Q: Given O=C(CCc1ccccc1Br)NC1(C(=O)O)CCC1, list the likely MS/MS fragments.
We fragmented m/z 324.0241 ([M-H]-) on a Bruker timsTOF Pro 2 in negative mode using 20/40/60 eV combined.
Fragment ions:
major (30-100%) at m/z 324.025 / 114.056.
moderate (5-30%) at m/z 96.046 / 86.025 / 78.920.
